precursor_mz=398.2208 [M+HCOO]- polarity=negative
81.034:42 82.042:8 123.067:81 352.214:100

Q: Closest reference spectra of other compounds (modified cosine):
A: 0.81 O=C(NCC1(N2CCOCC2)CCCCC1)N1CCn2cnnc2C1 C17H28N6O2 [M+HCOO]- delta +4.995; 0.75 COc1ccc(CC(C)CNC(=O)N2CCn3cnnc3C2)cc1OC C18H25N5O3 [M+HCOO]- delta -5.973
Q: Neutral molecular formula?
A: C20H27N5O
Q: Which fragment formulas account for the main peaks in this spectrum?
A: 352.214 C20H26N5O-; 123.067 C5H7N4-; 82.042 C3H4N3-
Q: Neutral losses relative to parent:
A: CH2O2 (formic acid from the adduct) to 352.214
Q: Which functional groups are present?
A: urea; benzene ring
Q: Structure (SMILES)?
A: O=C(NCCc1ccc(C2CCCCC2)cc1)N1CCn2ncnc2C1
Q: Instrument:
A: Bruker timsTOF Pro 2
Q: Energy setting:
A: stepped 20/40/60 eV
Q: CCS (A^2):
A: 202.0
